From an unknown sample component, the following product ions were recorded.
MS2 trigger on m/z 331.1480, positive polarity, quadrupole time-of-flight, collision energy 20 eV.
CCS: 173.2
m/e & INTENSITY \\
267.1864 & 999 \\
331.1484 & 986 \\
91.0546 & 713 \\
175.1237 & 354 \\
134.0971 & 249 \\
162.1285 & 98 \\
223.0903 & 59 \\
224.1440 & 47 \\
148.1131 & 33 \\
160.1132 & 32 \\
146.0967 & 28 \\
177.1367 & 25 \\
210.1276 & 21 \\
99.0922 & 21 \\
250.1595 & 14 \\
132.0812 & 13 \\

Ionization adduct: [M+H]+. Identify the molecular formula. C18H22N2O2S. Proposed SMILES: CN1CCN(S(=O)(=O)Cc2ccccc2)C(c2ccccc2)C1. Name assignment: 4-methyl-2-phenyl-1-phenylmethanesulfonylpiperazine.
